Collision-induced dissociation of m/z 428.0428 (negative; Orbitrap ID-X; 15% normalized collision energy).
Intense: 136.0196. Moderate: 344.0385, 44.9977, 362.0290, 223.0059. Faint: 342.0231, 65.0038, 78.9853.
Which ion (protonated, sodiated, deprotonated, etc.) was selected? [M+HCOO]-. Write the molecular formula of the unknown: C17H12F3NO4S. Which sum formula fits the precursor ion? C18H13F3NO6S-. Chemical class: Organic oxygen compounds > Organooxygen compounds > Ethers. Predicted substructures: sulfone, alcohol, nitrile, benzene ring, aryl fluoride. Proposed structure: S(C)(=O)(=O)c1ccc(Oc2cc(F)cc(C#N)c2)c2c1C(O)C(F)C2F. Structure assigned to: Belzutifan.
